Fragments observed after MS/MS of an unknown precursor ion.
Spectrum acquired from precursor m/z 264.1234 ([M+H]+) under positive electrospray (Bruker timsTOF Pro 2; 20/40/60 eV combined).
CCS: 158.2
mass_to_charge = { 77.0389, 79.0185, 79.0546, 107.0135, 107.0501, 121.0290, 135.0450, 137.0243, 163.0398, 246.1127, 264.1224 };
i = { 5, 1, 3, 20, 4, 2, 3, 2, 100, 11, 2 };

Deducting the [M+H]+ adduct from the precursor gives 264.1234 - 1.0073 = 263.1161 Da.
Note: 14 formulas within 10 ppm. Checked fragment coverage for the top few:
C14H17NO4 +1.4 ppm, 100%
C12H19F2NOS +2.2 ppm, 83%
C7H14FN7O3 +7.3 ppm, 84%
C14H17NO4 explains the most fragment signal, so it is taken as the formula (+1.4 ppm, 7 rings plus double bonds).
So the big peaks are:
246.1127 C14H16NO3+, loss of water (H2O)
163.0398 C9H7O3+, loss of C5H11NO
135.0450 C8H7O2+, loss of C6H11NO2
107.0501 C7H7O+, loss of C7H11NO3
107.0135 C6H3O2+, loss of C8H15NO2
77.0389 C6H5+, loss of C8H13NO4; phenyl
Fragment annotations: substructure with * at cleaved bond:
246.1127 *C1(C)CC(NC(=O)c2cccc3c2OCCO3)C1
163.0398 *C(=O)c1cccc2c1OCCO2
135.0450 *c1cccc2c1OCCO2
Everything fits CC1(O)CC(NC(=O)c2cccc3c2OCCO3)C1, a C14H17NO4 molecule.
